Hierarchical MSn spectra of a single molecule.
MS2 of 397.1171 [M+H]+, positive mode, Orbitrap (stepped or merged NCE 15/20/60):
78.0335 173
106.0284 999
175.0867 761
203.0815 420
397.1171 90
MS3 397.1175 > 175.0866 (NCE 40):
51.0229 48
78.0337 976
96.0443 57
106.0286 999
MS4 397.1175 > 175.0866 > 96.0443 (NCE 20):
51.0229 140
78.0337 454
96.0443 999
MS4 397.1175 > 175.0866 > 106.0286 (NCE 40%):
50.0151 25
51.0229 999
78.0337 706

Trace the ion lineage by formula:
C19H18ClN6O2+ -(C9H7ClN4O)-> C10H11N2O+ -(C5H5N)-> C5H6NO+
C19H18ClN6O2+ -(C9H7ClN4O)-> C10H11N2O+ -(C4H7N)-> C6H4NO+
Give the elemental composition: C19H17ClN6O2
Enter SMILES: O=C(Nc1ccn(-c2ncccc2Cl)n1)C1CCCN1C(=O)c1ccncc1
